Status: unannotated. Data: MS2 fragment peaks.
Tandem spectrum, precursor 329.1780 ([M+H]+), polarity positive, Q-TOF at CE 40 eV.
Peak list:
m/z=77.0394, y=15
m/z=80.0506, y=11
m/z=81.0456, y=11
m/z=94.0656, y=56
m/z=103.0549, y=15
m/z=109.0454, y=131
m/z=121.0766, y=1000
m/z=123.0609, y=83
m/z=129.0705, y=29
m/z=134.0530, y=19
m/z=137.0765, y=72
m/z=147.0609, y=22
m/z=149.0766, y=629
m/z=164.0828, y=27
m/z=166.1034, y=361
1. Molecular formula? C18H21FN4O
2. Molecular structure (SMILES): CC1c2ccc(F)cc2CCN1C(=O)NC1CCc2cn[nH]c2C1
3. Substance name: 6-fluoro-1-methyl-N-(4,5,6,7-tetrahydro-1H-indazol-6-yl)-1,2,3,4-tetrahydroisoquinoline-2-carboxamide
